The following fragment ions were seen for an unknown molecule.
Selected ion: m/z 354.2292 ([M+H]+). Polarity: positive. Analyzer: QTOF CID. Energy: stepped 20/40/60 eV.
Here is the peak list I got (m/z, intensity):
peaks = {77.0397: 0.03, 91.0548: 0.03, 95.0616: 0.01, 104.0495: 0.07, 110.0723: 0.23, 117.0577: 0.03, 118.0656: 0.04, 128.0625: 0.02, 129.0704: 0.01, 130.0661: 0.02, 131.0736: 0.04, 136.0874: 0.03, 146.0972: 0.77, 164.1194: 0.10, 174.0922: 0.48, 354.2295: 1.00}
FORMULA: C20H27N5O
NAME: N-[1-(1-methyl-1H-imidazol-2-yl)piperidin-4-yl]-3-(pyrrolidin-1-yl)benzamide
SMILES: Cn1ccnc1N1CCC(NC(=O)c2cccc(N3CCCC3)c2)CC1
